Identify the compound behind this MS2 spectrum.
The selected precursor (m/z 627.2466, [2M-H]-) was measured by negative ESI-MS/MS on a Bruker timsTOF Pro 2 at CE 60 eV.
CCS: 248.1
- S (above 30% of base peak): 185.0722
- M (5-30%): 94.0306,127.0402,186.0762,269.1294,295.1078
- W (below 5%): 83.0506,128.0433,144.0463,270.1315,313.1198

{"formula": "C17H18N2O4", "smiles": "CC(C)(CC(=O)Nc1cccc(Oc2ccncc2)c1)C(=O)O"}
